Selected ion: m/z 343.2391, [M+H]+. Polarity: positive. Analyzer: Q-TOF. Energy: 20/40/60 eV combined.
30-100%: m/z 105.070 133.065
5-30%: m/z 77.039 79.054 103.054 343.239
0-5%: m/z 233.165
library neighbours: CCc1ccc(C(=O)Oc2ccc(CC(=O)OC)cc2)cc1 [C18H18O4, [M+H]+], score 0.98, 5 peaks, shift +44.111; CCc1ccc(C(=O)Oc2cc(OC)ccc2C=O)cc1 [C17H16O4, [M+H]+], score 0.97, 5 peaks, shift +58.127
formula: C21H30N2O2
diagnostic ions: 77.039 = phenyl
smiles: Cc1ccc(C(=O)N2CCC(NC(=O)C3CCCCC3)CC2)c(C)c1
